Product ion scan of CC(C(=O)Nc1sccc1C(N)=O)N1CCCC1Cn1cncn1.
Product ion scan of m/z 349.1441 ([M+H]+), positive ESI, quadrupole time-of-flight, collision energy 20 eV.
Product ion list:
strong (>30%): 179.130 [C9H15N4+] 263.086 [C13H15N2O2S+] 280.112 [C13H18N3O2S+] 349.145 [C15H21N6O2S+]
medium (5-30%): 282.110 332.118 [C15H18N5O2S+]
weak (<5%): 110.097 [C7H12N+] 128.107 [C7H14NO+] 138.091 [C8H12NO+] 265.085 [C10H13N6OS+]
